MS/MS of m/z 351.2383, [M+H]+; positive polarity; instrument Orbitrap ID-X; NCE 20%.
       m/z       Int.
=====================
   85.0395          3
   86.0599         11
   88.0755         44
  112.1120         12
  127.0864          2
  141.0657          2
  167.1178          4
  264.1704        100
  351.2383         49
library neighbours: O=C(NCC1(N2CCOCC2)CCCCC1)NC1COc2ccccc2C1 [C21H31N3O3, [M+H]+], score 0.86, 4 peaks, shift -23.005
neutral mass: 350.2318
formula: C18H30N4O3
fragments: 264.1704 C14H22N3O2+; 112.1120 C7H14N+; 88.0755 C4H10NO+
neutral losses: C4H9NO (morpholine) to 264.1704
smiles: CCc1onc(C)c1NC(=O)NCC1(N2CCOCC2)CCCCC1
